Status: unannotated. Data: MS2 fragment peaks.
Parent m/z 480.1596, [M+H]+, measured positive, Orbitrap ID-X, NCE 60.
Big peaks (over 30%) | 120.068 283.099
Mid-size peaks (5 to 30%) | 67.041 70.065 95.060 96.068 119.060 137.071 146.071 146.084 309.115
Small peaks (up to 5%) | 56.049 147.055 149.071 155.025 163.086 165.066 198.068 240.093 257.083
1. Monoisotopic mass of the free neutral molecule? 479.1524
2. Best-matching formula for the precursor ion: C25H24ClFN5O2+
3. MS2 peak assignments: 309.115 C17H14FN4O+, 283.099 C15H12FN4O+, 119.060 C7H7N2+, 95.060 C5H7N2+, 70.065 C4H8N+
4. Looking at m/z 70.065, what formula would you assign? C4H8N+
5. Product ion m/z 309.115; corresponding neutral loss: C8H10ClNO
6. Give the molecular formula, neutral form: C25H23ClFN5O2
7. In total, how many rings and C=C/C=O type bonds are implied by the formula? 16
8. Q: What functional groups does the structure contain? tertiary amine; benzene ring; pyridine; piperazine; aryl fluoride; aryl chloride
9. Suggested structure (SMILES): Fc1cccc(-c2noc(-c3ccc(N4CCN(CCOc5ccc(Cl)cc5)CC4)nc3)n2)c1
10. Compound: 1-[2-(4-chlorophenoxy)ethyl]-4-{5-[3-(3-fluorophenyl)-1,2,4-oxadiazol-5-yl]pyridin-2-yl}piperazine
